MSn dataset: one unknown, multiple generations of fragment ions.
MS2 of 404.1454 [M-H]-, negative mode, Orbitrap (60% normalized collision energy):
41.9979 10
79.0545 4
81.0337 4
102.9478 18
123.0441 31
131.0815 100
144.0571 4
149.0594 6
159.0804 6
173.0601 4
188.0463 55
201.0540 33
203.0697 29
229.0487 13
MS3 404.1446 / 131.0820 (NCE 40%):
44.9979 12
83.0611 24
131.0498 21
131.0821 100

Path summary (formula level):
C19H22N3O7-, minus C14H11NO5 gives C5H11N2O2-
formula	C19H23N3O7
smiles	Cc1cc(O)c2c(C)c(CC(=O)NC(CCCNC(N)=O)C(=O)O)c(=O)oc2c1
name	EiM07-28518
